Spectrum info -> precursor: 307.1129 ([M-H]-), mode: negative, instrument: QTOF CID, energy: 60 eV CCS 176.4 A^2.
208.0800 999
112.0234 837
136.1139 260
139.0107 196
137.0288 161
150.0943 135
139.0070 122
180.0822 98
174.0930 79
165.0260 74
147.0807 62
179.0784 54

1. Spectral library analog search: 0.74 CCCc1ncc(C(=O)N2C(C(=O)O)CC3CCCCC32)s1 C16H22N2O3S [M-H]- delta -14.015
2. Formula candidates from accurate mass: C12H21FN2O4S (-1.4 ppm), C9H19F3N2O6 (+2.1 ppm), C15H20N2O3S (+2.3 ppm); 40 CHNOPSFCl formulas within 10 ppm
3. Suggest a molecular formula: C15H20N2O3S
4. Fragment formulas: 208.0800 C11H14NOS-, 165.0260 C8H7NOS-, 139.0107 C6H5NOS-, 136.1139 C9H14N-, 112.0234 C5H6NS-
5. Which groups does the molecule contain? carboxylic acid; amide; pyrrolidine; thiazole
6. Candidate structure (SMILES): CCc1ncc(C(=O)N2C(C(=O)O)CC3CCCCC32)s1
